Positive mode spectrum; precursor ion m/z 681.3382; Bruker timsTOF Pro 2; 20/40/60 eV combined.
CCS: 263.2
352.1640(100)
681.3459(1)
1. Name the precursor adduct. [2M+Na]+
2. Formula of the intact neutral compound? C18H23N3O3
